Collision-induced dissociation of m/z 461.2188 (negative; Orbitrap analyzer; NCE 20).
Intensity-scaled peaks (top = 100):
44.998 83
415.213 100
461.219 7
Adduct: [M+HCOO]-
Formula: C24H32O6
Groups: ketone; alcohol; steroid-type tetracycle
Smiles: CC12CCC(O)CC1CCC1C2C(=O)C(O)C2(C)C(c3ccc(=O)oc3)CCC12O
Reported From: Bufo gargarizans, Bufo bufo
